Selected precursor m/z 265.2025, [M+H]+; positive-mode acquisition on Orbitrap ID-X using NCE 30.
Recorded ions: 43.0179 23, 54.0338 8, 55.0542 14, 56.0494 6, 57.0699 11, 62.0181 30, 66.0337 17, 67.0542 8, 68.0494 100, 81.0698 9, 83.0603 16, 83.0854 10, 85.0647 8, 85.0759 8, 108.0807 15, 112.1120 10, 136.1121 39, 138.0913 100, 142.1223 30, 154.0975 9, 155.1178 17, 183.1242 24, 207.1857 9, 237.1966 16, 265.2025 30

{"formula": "C14H24N4O", "smiles": "CC1(Cn2cc(CNC3CCCCC3)nn2)COC1"}
